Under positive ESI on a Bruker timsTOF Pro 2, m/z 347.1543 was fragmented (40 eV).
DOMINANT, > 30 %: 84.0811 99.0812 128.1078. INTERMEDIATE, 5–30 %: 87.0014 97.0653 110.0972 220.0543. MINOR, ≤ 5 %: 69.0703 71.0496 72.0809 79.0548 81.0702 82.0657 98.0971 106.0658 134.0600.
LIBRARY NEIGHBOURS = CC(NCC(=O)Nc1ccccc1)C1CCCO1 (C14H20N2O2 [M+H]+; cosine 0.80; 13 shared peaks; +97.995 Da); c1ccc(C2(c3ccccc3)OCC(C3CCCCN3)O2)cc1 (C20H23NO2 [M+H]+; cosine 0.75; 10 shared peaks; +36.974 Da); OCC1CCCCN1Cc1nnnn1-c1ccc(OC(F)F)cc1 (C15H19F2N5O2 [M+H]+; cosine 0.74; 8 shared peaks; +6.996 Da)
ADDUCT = [M+H]+
FORMULA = C17H22N4O2S
FRAGMENTS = 128.1078 C7H14NO+; 99.0812 C6H11O+; 84.0811 C5H10N+
SMILES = Cc1ccc(NC(=O)c2nnc(CNC(C)C3CCCO3)s2)cc1
